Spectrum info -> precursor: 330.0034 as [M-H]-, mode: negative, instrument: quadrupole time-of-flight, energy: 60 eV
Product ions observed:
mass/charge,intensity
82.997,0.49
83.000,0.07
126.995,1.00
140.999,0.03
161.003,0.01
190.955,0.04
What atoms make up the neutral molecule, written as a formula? C13H14ClNO3S2. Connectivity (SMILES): CCOc1ccc(Cl)cc1S(=O)(=O)NCc1cccs1.
